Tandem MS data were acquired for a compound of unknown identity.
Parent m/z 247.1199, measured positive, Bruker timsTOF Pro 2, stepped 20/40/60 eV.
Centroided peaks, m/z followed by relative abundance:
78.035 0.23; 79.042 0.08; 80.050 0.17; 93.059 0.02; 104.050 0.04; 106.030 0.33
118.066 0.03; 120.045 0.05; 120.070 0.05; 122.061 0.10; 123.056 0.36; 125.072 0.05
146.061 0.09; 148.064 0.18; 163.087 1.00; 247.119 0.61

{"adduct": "[M+H]+", "formula": "C12H14N4O2", "smiles": "CC(C)(NC(=O)c1cccnc1)c1noc(C)n1", "name": "N-[2-(5-methyl-1,2,4-oxadiazol-3-yl)propan-2-yl]pyridine-3-carboxamide"}
